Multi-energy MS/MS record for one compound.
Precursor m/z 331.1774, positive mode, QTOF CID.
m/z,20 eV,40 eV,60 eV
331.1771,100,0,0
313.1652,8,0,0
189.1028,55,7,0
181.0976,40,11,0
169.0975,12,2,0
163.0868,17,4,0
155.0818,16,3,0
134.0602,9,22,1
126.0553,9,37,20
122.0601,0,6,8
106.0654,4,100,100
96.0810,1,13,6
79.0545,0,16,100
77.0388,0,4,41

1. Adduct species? [M+H]+
2. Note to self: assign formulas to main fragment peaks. 189.1028 C11H13N2O+, 181.0976 C9H13N2O2+, 169.0975 C8H13N2O2+, 163.0868 C9H11N2O+, 155.0818 C7H11N2O2+, 134.0602 C8H8NO+, 126.0553 C6H8NO2+, 106.0654 C7H8N+
3. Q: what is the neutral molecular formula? C17H22N4O3
4. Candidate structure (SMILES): CCc1cccc(C(=O)N2CC(N3CC(C(=O)NC)CC3=O)C2)n1
